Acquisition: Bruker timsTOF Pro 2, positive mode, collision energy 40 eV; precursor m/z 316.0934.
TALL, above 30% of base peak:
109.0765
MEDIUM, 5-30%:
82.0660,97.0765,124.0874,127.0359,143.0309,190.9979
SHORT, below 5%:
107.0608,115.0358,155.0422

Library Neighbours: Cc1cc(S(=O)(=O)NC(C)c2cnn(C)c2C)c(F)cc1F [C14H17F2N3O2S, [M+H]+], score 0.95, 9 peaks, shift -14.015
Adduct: [M+H]+
Formula: C13H15F2N3O2S
Smiles: Cc1cc(F)c(S(=O)(=O)NCc2cnn(C)c2C)cc1F
